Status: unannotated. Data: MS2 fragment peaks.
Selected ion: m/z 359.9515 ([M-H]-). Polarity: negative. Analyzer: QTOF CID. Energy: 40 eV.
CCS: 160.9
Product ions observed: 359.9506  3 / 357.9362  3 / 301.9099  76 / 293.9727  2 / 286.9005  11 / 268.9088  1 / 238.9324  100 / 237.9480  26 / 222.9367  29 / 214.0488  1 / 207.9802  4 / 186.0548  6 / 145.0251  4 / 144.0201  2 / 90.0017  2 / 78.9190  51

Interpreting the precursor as [M-H]- gives M = 359.9515 + 1.0073, i.e. 360.9588 Da.
Allowing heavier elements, C10H11BrF3NO3S fits at -2.0 ppm (RDBE 4).
Here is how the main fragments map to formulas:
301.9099 C7H4BrF3NO2S-, loss of C3H6O
286.9005 C7H3BrF3O2S-, loss of C3H7NO
222.9367 C7H3BrF3-, loss of C3H7NO3S
145.0251 C7H4F3-, loss of C3H6BrNO3S
78.9190 Br-, loss of C10H10F3NO3S; bromide
Pieces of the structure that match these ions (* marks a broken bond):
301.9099 *NS(=O)(=O)c1ccc(Br)c(C(F)(F)F)c1
286.9005 *S(=O)(=O)c1ccc(Br)c(C(F)(F)F)c1
222.9367 *c1ccc(Br)c(C(F)(F)F)c1
145.0251 *c1ccc(*)c(C(F)(F)F)c1
Spectrum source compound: CC(CO)NS(=O)(=O)c1ccc(Br)c(C(F)(F)F)c1, C10H11BrF3NO3S.
